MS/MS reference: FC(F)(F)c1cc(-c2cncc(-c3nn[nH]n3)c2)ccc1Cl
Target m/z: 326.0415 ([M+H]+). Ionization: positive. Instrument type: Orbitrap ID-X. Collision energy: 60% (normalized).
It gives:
283.0248 100
263.0183 5
258.0232 7
257.0214 8 C12H7ClF3N+
243.0605 5
236.0079 6 C12H5ClF2N+
224.0079 5
222.0527 18 C12H7F3N+
217.0033 7
216.0498 5
214.0058 8
202.0466 7 C12H6F2N+
194.0716 5
188.0264 11 C11H7ClN+
136.0507 6
82.0288 12
